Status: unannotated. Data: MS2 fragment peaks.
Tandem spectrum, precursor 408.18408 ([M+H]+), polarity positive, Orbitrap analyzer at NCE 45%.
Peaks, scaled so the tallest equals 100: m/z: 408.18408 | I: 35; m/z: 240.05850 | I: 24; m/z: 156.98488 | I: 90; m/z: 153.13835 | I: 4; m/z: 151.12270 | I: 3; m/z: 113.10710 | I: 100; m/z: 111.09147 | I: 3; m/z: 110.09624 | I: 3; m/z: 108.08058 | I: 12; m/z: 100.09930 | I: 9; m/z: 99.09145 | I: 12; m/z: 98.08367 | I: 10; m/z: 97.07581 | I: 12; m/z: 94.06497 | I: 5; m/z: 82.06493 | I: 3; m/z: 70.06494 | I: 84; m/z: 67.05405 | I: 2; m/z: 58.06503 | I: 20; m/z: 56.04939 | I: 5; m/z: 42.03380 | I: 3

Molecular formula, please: C21H27ClFN3O2. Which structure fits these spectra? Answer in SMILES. CN1CCN(CC#CCOC2CCN(C(=O)c3c(F)cccc3Cl)CC2)CC1.
